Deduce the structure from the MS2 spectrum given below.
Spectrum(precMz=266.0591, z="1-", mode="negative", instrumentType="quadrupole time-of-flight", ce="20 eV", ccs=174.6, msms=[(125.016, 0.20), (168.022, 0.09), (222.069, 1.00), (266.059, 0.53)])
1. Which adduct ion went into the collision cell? [M-H]-
2. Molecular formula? C13H14ClNO3
3. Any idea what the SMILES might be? Cc1cc(Cl)ccc1C(=O)N1CCC(C(=O)O)C1
